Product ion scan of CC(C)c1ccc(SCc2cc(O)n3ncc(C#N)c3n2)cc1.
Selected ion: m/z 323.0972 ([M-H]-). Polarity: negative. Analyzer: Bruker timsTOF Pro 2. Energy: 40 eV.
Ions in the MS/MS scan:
{90.0101, 4} {117.0212, 6} {143.0367, 4}(C7H3N4-) {144.0207, 4}(C7H2N3O-) {144.0441, 5} {171.0319, 10}(C8H3N4O-) {172.0392, 100}(C8H4N4O-).
Collision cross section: 177.7
